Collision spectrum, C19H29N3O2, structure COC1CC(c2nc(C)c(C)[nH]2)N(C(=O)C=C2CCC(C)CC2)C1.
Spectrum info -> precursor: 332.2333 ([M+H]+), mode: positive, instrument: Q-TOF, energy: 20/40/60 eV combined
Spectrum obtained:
tall | 147.092 [C9H11N2+]	332.234 [C19H30N3O2+]
medium | 97.077 [C5H9N2+]	109.102 [C8H13+]	137.096 [C9H13O+]	196.145 [C10H18N3O+]
Ion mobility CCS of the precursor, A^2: 189.6
